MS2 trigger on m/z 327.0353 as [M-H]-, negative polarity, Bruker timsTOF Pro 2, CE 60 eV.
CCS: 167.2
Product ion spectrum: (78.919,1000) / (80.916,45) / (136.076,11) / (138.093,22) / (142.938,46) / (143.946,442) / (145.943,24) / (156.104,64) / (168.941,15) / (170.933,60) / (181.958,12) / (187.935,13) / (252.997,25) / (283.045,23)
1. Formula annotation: C13H17BrN2O3
2. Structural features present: carboxylic acid, amide, piperidine, aryl bromide
3. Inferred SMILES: O=C(O)CCC1CCCCN1C(=O)c1cc(Br)c[nH]1
